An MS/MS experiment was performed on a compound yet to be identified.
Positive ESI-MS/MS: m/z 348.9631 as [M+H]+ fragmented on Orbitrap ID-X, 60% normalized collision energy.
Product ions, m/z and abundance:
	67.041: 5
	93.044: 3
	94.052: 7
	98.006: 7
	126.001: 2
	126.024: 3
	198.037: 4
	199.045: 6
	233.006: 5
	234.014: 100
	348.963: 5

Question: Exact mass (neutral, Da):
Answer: 347.9561
Question: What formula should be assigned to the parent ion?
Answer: C12H11Cl2N2O2S2+
Question: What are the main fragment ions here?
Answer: 234.014 C12H9ClNS+; 199.045 C12H9NS+; 98.006 C4H4NS+
Question: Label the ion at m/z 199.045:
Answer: C12H9NS+
Question: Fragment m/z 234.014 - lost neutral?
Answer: ClH2NO2S
Question: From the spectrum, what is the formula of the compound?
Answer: C12H10Cl2N2O2S2
Question: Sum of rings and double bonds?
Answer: 8
Question: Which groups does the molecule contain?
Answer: sulfonamide; benzene ring; pyridine; aryl chloride
Question: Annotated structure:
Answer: c1c(C)cc(Cl)c(Sc2ccncc2S(N)(=O)=O)c1Cl
